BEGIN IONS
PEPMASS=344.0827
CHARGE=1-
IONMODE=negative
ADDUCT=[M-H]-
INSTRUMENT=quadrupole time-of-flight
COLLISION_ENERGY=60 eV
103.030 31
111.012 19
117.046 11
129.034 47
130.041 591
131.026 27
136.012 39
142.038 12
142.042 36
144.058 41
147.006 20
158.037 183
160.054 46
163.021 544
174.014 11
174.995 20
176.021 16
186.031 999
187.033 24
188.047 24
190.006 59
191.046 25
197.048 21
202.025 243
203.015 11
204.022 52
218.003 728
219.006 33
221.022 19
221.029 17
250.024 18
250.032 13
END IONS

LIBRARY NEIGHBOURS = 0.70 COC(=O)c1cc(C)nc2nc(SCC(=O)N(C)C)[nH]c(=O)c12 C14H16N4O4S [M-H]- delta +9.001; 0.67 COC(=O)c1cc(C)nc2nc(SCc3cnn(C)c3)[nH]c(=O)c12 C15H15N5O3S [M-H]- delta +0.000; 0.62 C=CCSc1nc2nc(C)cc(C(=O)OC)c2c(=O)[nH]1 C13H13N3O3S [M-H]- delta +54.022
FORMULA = C15H15N5O3S
GROUPS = ester, methoxy, thioether, pyridine, pyrazole, pyrimidine
SMILES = COC(=O)c1cc(C)nc2nc(SCCc3cn[nH]c3)[nH]c(=O)c12
NAME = methyl 7-methyl-4-oxo-2-{[2-(1H-pyrazol-4-yl)ethyl]sulfanyl}-3H,4H-pyrido[2,3-d]pyrimidine-5-carboxylate
